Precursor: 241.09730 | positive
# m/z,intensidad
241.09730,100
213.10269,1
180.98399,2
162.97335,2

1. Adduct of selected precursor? [M+H]+
2. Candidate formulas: C14H12N2O2 (+0.6 ppm), C7H12N8S (-2.2 ppm), C9H15F3N2S (-3.3 ppm), C6H16N4O4S (+3.3 ppm), C11H13FN2O3 (-4.2 ppm); 9 CHNOPSFCl formulas within 5 ppm
3. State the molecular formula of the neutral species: C14H12N2O2
4. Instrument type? Orbitrap ID-X
5. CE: 20% (normalized)
